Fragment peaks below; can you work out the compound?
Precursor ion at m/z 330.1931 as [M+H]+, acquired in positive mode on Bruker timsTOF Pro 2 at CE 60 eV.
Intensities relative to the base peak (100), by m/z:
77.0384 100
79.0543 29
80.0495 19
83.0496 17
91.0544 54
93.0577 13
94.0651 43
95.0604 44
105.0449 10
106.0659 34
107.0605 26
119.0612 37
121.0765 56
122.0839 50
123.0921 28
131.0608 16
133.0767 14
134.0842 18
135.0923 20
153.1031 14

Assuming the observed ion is [M+H]+, M is 330.1931 - 1.0073 = 329.1858 Da.
A 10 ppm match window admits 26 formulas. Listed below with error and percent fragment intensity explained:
C14H24FN5O3 -1.5 ppm, 98%
C17H23N5O2 +2.0 ppm, 100%
C15H28N3O3P -3.1 ppm, 98%
C14H27N5O2S -8.3 ppm, 98%
Parsimony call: C17H23N5O2 (+2.0 ppm, RDBE 9) beats C14H24FN5O3, which covers the fragments equally but needs more heteroatom kinds.
The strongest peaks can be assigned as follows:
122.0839 C7H10N2+, loss of C10H14N3O2
121.0765 C7H9N2+, loss of C10H15N3O2
119.0612 C7H7N2+, loss of C10H17N3O2
106.0659 C7H8N+, loss of C10H16N4O2
95.0604 C5H7N2+, loss of C12H17N3O2
94.0651 C6H8N+, loss of C11H16N4O2
91.0544 C7H7+, loss of C10H17N5O2
79.0543 C6H7+, loss of C11H17N5O2
77.0384 C6H5+, loss of C11H19N5O2
Structural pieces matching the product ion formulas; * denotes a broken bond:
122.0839 *CCC1(CCC#C)N=N1
121.0765 *CCC1(CCC#C)N=N1
119.0612 *CCC1(CCC#C)N=N1
95.0604 *C1(CCC#C)N=N1
The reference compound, c1cc(C2OCCC2CNC(=O)CCC2(CCC#C)N=N2)n(C)n1, has the formula C17H23N5O2.
